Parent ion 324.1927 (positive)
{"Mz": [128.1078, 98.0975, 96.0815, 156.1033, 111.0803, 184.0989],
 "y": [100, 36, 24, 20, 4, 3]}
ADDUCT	[M+H]+
FORMULA	C16H25N3O4
SMILES	COC1CCCCN(CC(=O)NCCc2c(C)noc2C)C1=O
NAME	N-[2-(3,5-dimethyl-1,2-oxazol-4-yl)ethyl]-2-(3-methoxy-2-oxoazepan-1-yl)acetamide
INSTRUMENT	Bruker timsTOF Pro 2
COLLISION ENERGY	40 eV
CCS	165.0
